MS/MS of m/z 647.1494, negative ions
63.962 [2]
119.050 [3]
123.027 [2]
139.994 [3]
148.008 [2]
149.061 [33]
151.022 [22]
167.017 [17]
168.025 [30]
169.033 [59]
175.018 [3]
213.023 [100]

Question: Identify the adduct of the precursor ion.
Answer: [2M-H]-
Question: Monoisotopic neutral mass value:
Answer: 324.0780
Question: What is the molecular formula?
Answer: C14H16N2O5S
Question: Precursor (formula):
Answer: C28H31N4O10S2-
Question: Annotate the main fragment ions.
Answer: 213.023 C9H9O4S-; 175.018 C5H7N2O3S-; 169.033 C8H9O2S-; 167.017 C8H7O2S-; 151.022 C8H7OS-; 149.061 C9H9O2-
Question: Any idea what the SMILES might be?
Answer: CCc1ccc(S(=O)(=O)Nc2cnoc2CC)cc1C(=O)O
Question: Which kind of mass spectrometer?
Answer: Bruker timsTOF Pro 2
Question: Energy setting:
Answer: 60 eV
Question: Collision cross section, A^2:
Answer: 234.7
